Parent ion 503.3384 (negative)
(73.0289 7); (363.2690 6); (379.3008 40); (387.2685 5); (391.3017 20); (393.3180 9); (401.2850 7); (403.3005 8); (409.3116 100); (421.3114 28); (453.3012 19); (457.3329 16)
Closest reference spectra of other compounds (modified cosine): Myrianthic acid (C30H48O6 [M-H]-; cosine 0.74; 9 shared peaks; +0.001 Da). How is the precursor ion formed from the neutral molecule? [M-H]-. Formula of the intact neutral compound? C30H48O6. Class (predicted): Lipids and lipid-like molecules > Prenol lipids > Triterpenoids. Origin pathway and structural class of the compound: Terpenoids > Triterpenoids > Oleanane triterpenoids. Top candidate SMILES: CC1(C)CCC2(C(=O)O)CCC3(C)C(=CCC4C5(C)CC(O)C(O)C(C)(CO)C5CCC43C)C2C1O. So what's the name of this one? arjungenin. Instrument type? Orbitrap ID-X. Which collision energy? NCE 60%.
